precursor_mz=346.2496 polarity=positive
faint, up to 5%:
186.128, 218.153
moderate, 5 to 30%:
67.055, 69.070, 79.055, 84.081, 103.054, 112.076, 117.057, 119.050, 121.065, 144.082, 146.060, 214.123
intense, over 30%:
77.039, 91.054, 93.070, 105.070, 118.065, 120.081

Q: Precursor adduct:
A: [M+H]+
Q: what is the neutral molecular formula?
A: C20H31N3O2
Q: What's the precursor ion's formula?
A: C20H32N3O2+
Q: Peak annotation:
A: 118.065 C8H8N+; 105.070 C8H9+; 93.070 C7H9+; 91.054 C7H7+; 77.039 C6H5+
Q: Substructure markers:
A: 91.054 = benzyl/tropylium; 77.039 = phenyl
Q: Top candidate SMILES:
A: CC1CN(Cc2ccccc2CNC(=O)C2CCC(N)C2)CC(C)O1
Q: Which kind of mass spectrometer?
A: Bruker timsTOF Pro 2
Q: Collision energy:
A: 60 eV
Q: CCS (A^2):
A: 185.3
